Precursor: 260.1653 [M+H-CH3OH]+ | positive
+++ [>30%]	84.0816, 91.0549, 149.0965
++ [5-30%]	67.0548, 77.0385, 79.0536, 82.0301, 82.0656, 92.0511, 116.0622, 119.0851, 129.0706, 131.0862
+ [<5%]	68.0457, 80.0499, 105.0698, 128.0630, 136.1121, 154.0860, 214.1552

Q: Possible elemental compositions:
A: C10H25N7OS (+0.4 ppm), C17H25NO3 (+2.7 ppm), C10H22FN7O2 (+8.0 ppm), C14H29NO3S (-8.8 ppm); 10 CHNOPSFCl formulas within 10 ppm
Q: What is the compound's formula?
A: C17H25NO3
Q: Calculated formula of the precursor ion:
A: C16H22NO2+
Q: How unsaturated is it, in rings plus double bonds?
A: 6
Q: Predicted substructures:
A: amide, alcohol, methoxy, benzene ring
Q: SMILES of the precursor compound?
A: COC1(CNC(=O)C(C)(O)C(C)c2ccccc2)CCC1
Q: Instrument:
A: Bruker timsTOF Pro 2
Q: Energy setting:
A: 40 eV
Q: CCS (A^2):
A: 159.9
